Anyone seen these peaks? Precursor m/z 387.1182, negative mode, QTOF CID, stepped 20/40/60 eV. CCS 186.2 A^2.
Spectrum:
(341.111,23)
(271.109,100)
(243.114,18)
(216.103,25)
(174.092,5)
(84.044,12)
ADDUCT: [M+HCOO]-
FORMULA: C16H17F3N2O3
SMILES: O=C1CCCN1Cc1ccc(C(=O)N2CC(O)(C(F)(F)F)C2)cc1
